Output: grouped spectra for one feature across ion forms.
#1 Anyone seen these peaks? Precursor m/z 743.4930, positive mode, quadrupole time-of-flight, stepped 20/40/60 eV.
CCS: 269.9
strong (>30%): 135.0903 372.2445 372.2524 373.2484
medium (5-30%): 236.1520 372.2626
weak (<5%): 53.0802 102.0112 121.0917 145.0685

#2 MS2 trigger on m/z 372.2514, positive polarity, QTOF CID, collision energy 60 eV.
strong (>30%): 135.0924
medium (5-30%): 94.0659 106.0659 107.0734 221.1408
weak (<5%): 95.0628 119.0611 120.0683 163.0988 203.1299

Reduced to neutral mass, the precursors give 371.2429 from 743.4930 as [2M+H]+; 371.2441 from 372.2514 as [M+H]+.
- Empirical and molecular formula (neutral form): C19H29N7O
- Which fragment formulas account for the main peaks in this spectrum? from the [2M+H]+ precursor, 372.2524 C19H30N7O+, 236.1520 C11H18N5O+, 135.0903 C8H11N2+
- Propose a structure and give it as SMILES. CN(C)c1cc(N2CC(O)CC2CNCc2c3c(nn2C)CCC3)ncn1
